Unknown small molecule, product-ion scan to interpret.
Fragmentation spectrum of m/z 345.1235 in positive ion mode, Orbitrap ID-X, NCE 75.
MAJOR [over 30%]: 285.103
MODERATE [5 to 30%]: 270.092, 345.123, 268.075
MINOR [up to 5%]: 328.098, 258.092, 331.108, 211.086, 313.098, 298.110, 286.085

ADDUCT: [M+H]+
FORMULA: C21H16N2O3
GROUPS: ester, methoxy, aniline nitrogen, benzene ring
NAME: Rhodamine 123 free base
SMILES: COC(=O)c1ccccc1-c1c2ccc(=N)cc-2oc2cc(N)ccc12
